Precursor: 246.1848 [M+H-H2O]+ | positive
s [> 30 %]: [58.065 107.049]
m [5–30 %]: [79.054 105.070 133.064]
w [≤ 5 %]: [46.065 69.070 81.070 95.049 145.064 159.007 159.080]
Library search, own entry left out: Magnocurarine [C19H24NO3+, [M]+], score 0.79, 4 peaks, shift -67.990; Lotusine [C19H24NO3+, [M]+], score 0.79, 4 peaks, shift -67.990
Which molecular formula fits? C16H25NO2
Structurally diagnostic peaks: 58.065 = dimethyliminium
Q: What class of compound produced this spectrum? Organic oxygen compounds > Organooxygen compounds > Alcohols and polyols
What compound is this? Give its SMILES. CN(C)CC(c1ccc(O)cc1)C1(O)CCCCC1
What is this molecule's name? Desvenlafaxine
Instrument: Orbitrap ID-X
Collision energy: NCE 60
